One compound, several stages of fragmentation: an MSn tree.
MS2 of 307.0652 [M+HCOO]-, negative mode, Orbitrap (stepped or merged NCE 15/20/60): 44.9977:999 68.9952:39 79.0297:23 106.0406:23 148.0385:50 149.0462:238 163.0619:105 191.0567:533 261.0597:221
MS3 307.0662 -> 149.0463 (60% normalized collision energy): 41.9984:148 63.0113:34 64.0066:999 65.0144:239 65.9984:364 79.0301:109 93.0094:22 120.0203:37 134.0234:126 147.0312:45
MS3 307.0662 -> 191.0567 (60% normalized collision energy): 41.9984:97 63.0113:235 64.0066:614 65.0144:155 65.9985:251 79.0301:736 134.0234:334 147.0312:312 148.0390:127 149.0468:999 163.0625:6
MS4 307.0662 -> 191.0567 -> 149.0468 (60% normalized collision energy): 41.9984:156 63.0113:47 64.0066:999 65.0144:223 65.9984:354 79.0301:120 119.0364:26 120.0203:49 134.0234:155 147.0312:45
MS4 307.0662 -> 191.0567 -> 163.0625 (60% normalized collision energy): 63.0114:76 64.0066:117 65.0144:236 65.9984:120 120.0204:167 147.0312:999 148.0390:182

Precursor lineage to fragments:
C10H10F3N4O4- -(C4H5F3O3)-> C6H5N4O-
C10H10F3N4O4- -(C2H3F3O2)-> C8H7N4O2- -(C2H2O)-> C6H5N4O-
C10H10F3N4O4- -(C2H3F3O2)-> C8H7N4O2- -(CO)-> C7H7N4O-
{"formula": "C9H9F3N4O2", "smiles": "Cn1ncc2c(=O)n(CC(O)C(F)(F)F)cnc21", "name": "1-methyl-5-(3,3,3-trifluoro-2-hydroxypropyl)-1H,4H,5H-pyrazolo[3,4-d]pyrimidin-4-one"}
